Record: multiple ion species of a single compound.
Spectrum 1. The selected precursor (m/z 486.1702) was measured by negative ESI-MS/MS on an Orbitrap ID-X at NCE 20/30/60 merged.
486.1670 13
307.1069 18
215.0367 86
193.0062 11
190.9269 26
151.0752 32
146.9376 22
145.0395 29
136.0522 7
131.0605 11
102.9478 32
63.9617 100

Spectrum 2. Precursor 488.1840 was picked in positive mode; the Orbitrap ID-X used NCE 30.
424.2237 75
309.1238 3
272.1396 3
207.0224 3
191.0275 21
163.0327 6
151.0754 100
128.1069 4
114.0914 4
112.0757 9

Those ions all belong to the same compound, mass 487.1775 from 486.1702 as [M-H]-, 487.1767 from 488.1840 as [M+H]+.
FORMULA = C24H29N3O6S
FRAGMENTS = from the [M+H]+ precursor, 191.0275 C9H7N2OS+, 163.0327 C8H7N2S+, 151.0754 C9H11O2+, 114.0914 C6H12NO+, 112.0757 C6H10NO+
SMILES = COc1cc(CS(=O)(=O)c2nc3ccccc3n2CC(=O)N2CC(C)OC(C)C2)cc(OC)c1
